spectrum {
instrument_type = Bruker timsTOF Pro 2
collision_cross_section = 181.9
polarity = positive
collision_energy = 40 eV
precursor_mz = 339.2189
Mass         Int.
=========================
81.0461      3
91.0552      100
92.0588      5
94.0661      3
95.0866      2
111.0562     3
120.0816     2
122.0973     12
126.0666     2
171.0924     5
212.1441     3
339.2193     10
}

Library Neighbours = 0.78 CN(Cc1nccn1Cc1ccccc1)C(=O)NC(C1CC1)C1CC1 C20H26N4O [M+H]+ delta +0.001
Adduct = [M+H]+
Neutral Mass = 338.2107
Formula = C20H26N4O
Fragments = 212.1441 C15H18N+, 171.0924 C11H11N2+, 122.0973 C8H12N+, 91.0552 C7H7+
Groups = amide, tertiary amine, benzene ring, pyrrolidine, pyrazole
Smiles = O=C(Cn1cccn1)NCC1CN(Cc2ccccc2)CC12CCC2
